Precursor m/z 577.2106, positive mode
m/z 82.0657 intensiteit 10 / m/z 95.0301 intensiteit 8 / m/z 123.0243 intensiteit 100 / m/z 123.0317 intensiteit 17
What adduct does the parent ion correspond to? [2M+H]+. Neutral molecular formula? C14H13FN4O2. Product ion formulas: 82.0657 C5H8N+. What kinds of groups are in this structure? amide, nitrile, benzene ring, aryl fluoride. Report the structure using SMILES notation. CCC(CC#N)NC(=O)c1noc(-c2ccc(F)cc2)n1. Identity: N-(1-cyanobutan-2-yl)-5-(4-fluorophenyl)-1,2,4-oxadiazole-3-carboxamide. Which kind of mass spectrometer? Bruker timsTOF Pro 2. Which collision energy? 60 eV. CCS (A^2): 234.9.
